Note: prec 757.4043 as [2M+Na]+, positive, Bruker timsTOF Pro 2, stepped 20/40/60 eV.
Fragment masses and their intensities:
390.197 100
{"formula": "C19H27F2N3O2"}
